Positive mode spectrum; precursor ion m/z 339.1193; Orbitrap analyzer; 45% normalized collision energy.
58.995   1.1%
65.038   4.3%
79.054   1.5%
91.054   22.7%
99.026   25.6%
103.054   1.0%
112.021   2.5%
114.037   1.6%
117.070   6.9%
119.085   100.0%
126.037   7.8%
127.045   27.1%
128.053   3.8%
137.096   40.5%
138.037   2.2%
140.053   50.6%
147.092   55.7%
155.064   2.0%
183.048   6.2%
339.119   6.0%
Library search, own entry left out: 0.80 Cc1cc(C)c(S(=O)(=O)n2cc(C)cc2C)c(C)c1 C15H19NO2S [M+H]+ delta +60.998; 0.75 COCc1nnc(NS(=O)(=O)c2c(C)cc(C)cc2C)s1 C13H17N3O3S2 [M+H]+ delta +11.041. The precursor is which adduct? [M+H]+. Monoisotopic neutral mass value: 338.1123. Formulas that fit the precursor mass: C16H22N2O2S2 (-0.7 ppm), C24H18S (-2.7 ppm), C16H17ClF2N4 (+3.1 ppm), C9H19F4N4O3P (-3.2 ppm), C10H19ClF4N4O2 (-3.7 ppm); 40 CHNOPSFCl formulas within 5 ppm. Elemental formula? C16H22N2O2S2. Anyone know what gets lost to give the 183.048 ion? C7H12N2S. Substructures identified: sulfonamide; benzene ring; thiazole. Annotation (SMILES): Cc1nc(C)c(CCNS(=O)(=O)c2cc(C)c(C)cc2C)s1.
